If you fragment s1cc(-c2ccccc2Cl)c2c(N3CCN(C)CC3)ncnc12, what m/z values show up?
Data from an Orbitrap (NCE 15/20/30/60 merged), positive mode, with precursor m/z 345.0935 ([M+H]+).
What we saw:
strong (>30%): 345.0930 [C17H18ClN4S+] 288.0358 [C14H11ClN3S+] 252.0589 [C14H10N3S+]
medium (5-30%): 44.0495 [C2H6N+] 244.9936 [C12H6ClN2S+]
weak (<5%): 201.0214 58.0651 [C3H8N+] 84.0805 [C5H10N+] 225.0477 261.0246
